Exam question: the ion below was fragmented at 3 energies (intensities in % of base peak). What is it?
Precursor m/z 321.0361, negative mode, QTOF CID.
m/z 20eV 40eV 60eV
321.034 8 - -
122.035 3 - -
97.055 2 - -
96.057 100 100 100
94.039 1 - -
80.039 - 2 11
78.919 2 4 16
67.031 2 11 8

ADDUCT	[M-H]-
FRAGMENTS	96.057 C4H6N3-; 80.039 C4H4N2-; 78.919 Br-; 67.031 C3H3N2-
FORMULA	C13H15BrN4O
NAME	1-[(2-bromo-3-methylphenyl)methyl]-3-[(1H-pyrazol-3-yl)methyl]urea
SMILES	Cc1cccc(CNC(=O)NCc2cc[nH]n2)c1Br
